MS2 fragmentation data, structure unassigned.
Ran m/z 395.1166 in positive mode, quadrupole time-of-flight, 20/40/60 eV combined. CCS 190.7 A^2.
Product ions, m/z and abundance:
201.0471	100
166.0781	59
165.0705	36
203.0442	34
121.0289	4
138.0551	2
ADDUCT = [M+H]+
NEUTRAL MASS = 394.1084
PRECURSOR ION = C22H20ClN2O3+
FRAGMENTS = 201.0471 C13H10Cl+; 166.0781 C13H10+; 165.0705 C13H9+; 121.0289 C7H5O2+
FORMULA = C22H19ClN2O3
RDBE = 14
SMILES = NC(=O)c1ccc(OCC(=O)NC(c2ccccc2)c2ccc(Cl)cc2)cc1
